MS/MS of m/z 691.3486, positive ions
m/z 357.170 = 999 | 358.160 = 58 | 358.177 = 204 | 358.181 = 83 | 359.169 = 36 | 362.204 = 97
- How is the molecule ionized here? [2M+Na]+
- Molecular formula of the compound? C20H22N4O
- Fragment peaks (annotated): 357.170 C20H22N4NaO+
- Instrument: Bruker timsTOF Pro 2
- Which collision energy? 40 eV
- Collision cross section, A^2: 291.4
